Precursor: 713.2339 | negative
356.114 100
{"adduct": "[2M-H]-", "neutral_mass": "357.1212", "formula": "C19H19NO6", "fragments": "356.114 C19H18NO6-", "instrument": "Bruker timsTOF Pro 2", "collision_energy": "20 eV", "ccs": "257.4"}
